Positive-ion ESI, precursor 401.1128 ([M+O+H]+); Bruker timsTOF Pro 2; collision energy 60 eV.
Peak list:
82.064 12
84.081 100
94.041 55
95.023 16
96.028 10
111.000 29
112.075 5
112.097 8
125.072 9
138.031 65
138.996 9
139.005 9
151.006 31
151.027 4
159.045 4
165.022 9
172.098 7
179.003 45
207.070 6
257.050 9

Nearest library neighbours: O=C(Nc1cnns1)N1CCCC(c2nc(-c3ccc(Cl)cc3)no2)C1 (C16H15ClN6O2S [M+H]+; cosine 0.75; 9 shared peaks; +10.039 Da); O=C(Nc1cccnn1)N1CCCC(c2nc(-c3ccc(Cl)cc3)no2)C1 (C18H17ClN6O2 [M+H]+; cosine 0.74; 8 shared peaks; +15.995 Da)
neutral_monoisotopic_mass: 384.1102
Formulas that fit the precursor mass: C18H17ClN6O2 (+1.2 ppm), C21H15F3N2O2 (+5.3 ppm), C13H17FN8O3S (-5.8 ppm), C18H22ClFN2O2S (+8.2 ppm); 161 CHNOPSFCl formulas within 10 ppm
What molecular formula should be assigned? C18H17ClN6O2
Precursor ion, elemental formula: C18H18ClN6O3+
Label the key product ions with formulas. 179.003 C8H4ClN2O+; 151.006 C7H4ClN2+; 125.072 C6H9N2O+; 111.000 C6H4Cl+; 95.023 C4H3N2O+; 94.041 C4H4N3+; 84.081 C5H10N+; 82.064 C5H8N+
Structure, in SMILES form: O=C(Nc1ccncn1)N1CCCC(c2nc(-c3ccc(Cl)cc3)no2)C1
Can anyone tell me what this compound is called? 3-[3-(4-chlorophenyl)-1,2,4-oxadiazol-5-yl]-N-(pyrimidin-4-yl)piperidine-1-carboxamide
